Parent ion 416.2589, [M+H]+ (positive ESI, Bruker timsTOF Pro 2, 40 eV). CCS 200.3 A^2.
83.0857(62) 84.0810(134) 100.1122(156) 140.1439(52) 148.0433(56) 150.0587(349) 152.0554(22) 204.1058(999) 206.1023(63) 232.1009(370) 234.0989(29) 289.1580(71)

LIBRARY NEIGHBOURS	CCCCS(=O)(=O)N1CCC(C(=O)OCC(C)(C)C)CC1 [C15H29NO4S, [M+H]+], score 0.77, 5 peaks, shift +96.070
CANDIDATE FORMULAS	C25H34FNO3 (-1.6 ppm), C20H37N3O4S (+2.8 ppm), C23H34ClN5 (+3.3 ppm), C16H39FN5O2PS (-7.2 ppm); 58 CHNOPSFCl formulas within 10 ppm
FORMULA	C20H37N3O4S
FRAGMENTS	289.1580 C13H25N2O3S+, 232.1009 C10H18NO3S+, 204.1058 C9H18NO2S+, 150.0587 C5H12NO2S+, 148.0433 C5H10NO2S+, 100.1122 C6H14N+, 84.0810 C5H10N+, 83.0857 C6H11+
DIAGNOSTIC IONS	84.0810 = tetrahydropyridinium (piperidine type)
GROUPS	amide, sulfonamide, piperidine
SMILES	CCCCS(=O)(=O)N1CCC(C(=O)NC(C)(C)C(=O)NCC2CCCC2)CC1
